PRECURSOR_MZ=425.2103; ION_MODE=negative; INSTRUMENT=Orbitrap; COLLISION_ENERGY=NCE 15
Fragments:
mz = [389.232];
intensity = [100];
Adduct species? [M+Cl]-. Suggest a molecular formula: C23H34O5. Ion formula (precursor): C23H34ClO5-. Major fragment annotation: 389.232 C23H33O5-. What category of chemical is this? Benzene and substituted derivatives / Phenoxyacetic acid derivatives. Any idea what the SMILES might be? CCCCCC(O)CCC1C(O)CC2Cc3c(cccc3OCC(=O)O)CC21. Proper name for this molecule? Treprostinil.
